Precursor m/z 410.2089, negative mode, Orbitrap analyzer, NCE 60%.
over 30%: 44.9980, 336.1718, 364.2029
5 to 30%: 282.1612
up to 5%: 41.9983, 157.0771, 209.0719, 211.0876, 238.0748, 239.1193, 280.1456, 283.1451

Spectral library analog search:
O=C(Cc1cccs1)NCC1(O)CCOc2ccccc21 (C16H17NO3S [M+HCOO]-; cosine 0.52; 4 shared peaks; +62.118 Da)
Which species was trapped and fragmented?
[M+HCOO]-
Mass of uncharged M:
365.2103
Elemental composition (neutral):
C22H27N3O2
Peak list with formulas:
364.2029 C22H26N3O2-, 336.1718 C20H22N3O2-, 282.1612 C17H20N3O-, 238.0748 C14H10N2O2-, 211.0876 C13H11N2O-
Losses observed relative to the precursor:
CH2O2 (formic acid from the adduct) to 364.2029
Can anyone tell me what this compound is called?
N-[5-(AZEPANE-1-CARBONYL)-2-METHYLQUINOLIN-7-YL]CYCLOBUTANECARBOXAMIDE
In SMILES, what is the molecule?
Cc1ccc2c(C(=O)N3CCCCCC3)cc(NC(=O)C3CCC3)cc2n1
